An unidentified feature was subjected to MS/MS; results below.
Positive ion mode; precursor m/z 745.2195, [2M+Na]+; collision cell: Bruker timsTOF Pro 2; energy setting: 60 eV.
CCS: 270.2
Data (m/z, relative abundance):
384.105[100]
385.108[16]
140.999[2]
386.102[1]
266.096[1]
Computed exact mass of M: 361.1148. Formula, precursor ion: C38H40F2N2NaO6S2+. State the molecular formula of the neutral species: C19H20FNO3S. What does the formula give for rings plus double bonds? 10. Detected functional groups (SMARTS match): amide; sulfone; benzene ring; aryl fluoride. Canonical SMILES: Cc1ccc(CN(C(=O)c2ccccc2F)C2CCS(=O)(=O)C2)cc1.
